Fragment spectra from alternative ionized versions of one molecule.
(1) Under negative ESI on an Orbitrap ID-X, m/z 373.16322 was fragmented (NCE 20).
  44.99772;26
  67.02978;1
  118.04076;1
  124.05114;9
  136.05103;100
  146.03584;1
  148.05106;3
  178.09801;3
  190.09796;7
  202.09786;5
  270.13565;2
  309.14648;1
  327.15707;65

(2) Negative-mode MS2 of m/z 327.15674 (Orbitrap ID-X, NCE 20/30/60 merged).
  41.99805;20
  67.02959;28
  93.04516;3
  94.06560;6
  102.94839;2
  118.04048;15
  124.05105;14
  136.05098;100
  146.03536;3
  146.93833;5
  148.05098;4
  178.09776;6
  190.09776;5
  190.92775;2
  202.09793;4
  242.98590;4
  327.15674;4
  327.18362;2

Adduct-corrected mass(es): 328.1650 from 373.16322 as [M+HCOO]-; 328.1640 from 327.15674 as [M-H]-.
- Deduce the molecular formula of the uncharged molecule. C16H20N6O2
- Fragmentation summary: from the [M+HCOO]- precursor, 327.15707 C16H19N6O2-; 202.09786 C11H12N3O-; 190.09796 C10H12N3O-; 136.05103 C6H6N3O-; 124.05114 C5H6N3O-
- What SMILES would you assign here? CNC(=O)c1ccn(C2CCCN(c3ccncc3C(N)=O)C2)n1
